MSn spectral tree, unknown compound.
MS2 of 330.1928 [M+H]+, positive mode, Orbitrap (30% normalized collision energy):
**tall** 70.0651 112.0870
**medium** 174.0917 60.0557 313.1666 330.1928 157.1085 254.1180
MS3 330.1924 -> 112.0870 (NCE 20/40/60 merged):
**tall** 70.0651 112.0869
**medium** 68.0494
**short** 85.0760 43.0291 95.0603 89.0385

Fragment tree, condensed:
C17H24N5O2+ -(C12H14N2O2)-> C5H10N3+
What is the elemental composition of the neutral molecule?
C17H23N5O2
Give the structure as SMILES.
COc1cc(NC(=O)C(N)CCCN=C(N)N)cc2ccccc12
Molecule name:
H-Arg-4MbetaNA
